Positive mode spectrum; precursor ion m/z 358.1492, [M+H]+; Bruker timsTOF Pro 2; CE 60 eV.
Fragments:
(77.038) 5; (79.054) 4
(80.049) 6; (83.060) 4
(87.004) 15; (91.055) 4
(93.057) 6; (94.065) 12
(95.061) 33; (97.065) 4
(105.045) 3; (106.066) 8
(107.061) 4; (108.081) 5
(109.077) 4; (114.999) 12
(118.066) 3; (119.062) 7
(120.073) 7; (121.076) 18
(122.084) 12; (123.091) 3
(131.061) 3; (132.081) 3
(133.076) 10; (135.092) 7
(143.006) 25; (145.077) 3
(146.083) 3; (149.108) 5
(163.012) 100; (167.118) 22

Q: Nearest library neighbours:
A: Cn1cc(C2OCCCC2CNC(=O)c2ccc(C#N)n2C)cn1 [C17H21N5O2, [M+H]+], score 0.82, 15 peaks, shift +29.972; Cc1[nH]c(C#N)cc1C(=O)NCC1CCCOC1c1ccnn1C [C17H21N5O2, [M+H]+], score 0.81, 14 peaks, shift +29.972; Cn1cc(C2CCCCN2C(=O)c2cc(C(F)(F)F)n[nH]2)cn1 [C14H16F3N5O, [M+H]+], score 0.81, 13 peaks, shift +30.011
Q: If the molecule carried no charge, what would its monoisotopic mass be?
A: 357.1413
Q: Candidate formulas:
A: C15H18F3N5O2 (+1.9 ppm), C13H26F2N3O2PS (-9.0 ppm), C15H24N3O5P (-9.6 ppm); 65 CHNOPSFCl formulas within 10 ppm
Q: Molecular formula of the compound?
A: C15H18F3N5O2
Q: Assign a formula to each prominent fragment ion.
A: 167.118 C9H15N2O+, 163.012 C5H2F3N2O+, 135.092 C8H11N2+, 133.076 C8H9N2+, 121.076 C7H9N2+, 106.066 C7H8N+, 95.061 C5H7N2+, 94.065 C6H8N+
Q: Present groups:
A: amide, pyrazole, trifluoromethyl
Q: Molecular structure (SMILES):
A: Cn1nccc1C1OCCCC1CNC(=O)c1cc(C(F)(F)F)n[nH]1
